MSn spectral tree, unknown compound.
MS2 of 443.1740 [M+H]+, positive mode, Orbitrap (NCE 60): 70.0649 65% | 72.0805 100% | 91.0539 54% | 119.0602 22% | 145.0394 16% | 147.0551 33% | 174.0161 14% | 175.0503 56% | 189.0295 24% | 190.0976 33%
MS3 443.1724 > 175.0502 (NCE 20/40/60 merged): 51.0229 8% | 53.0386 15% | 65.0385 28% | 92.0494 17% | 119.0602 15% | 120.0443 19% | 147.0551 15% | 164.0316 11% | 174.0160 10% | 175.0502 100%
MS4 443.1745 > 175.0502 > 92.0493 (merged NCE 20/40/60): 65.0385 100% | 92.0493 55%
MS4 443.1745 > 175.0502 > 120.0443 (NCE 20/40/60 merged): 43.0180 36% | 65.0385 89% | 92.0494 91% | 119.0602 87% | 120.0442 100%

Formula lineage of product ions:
C22H27N4O4S+ -(C13H20N2O2S)-> C9H7N2O2+ -(C2HNO)-> C7H6NO+
Q: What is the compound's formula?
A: C22H26N4O4S
Q: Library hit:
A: 2-METHYL-N-(3-PHENYLPROPYL)-5-[4-(PYRROLIDINE-1-CARBONYL)-1H-PYRAZOL-5-YL]FURAN-3-SULFONAMIDE
Q: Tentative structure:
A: c1cccc(CCCNS(=O)(=O)c2cc(-c3[nH]ncc3C(=O)N3CCCC3)oc2C)c1
